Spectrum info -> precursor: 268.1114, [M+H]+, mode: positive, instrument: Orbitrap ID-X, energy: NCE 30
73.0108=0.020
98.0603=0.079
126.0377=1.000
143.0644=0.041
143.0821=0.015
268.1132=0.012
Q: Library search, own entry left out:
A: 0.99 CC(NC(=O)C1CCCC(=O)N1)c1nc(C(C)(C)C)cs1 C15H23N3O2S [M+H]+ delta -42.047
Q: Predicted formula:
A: C12H17N3O2S
Q: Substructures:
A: amide; lactam; thiazole
Q: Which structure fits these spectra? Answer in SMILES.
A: Cc1cnc(C(C)NC(=O)C2CCCC(=O)N2)s1
